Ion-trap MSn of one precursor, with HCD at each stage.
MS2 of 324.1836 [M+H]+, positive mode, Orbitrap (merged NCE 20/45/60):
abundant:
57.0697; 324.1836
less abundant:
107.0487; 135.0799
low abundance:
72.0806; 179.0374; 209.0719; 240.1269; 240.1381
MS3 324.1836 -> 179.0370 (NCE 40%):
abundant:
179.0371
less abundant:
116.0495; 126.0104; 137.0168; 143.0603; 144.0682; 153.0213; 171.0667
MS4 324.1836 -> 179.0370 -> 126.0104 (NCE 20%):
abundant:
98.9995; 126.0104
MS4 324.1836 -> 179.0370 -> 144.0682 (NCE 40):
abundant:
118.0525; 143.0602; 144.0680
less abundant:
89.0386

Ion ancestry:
C17H27ClN3O+ -(C8H19NO)-> C9H8ClN2+ -(C3H3N)-> C6H5ClN+
C17H27ClN3O+ -(C8H19NO)-> C9H8ClN2+ -(Cl)-> C9H8N2+
1. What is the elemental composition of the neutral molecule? C17H26ClN3O
2. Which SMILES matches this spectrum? CCN1CCN(c2c(Cl)cccc2NC(=O)C(C)(C)C)CC1
